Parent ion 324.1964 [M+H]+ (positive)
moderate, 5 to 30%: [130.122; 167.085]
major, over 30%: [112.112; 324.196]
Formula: C21H25NO2
Precursor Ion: C21H26NO2+
Fragments: 167.085 C13H11+; 130.122 C7H16NO+; 112.112 C7H14N+
Class: Benzenoids > Benzene and substituted derivatives > Diphenylmethanes
Groups: ester; tertiary amine; benzene ring; piperidine
Name: piperidolate
Smiles: CCN1CCCC(OC(=O)C(c2ccccc2)c2ccccc2)C1
Instrument: Orbitrap ID-X
Collision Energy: NCE 20
